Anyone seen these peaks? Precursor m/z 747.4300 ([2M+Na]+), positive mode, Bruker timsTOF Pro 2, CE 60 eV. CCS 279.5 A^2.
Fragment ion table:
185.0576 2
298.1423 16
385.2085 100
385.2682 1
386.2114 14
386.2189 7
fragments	298.1423 C16H21NNaO3+
formula	C20H30N2O4
smiles	CC1(C)Cc2cccc(OCC(=O)NCC(C)(C)N3CCOCC3)c2O1
name	2-[(2,2-dimethyl-2,3-dihydro-1-benzofuran-7-yl)oxy]-N-[2-methyl-2-(morpholin-4-yl)propyl]acetamide
